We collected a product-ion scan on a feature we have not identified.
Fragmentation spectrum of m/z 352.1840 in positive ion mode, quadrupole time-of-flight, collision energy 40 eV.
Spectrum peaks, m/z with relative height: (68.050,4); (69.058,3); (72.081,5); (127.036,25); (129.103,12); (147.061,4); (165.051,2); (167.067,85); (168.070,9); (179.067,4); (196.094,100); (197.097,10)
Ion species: [M+H]+. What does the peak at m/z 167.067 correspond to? C10H9F2+. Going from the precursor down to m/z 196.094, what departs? C7H12N2O2. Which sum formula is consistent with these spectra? C18H23F2N3O2. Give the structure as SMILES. O=C(CN1CCCC1c1ccc(F)c(F)c1)NCC(=O)N1CCCC1.
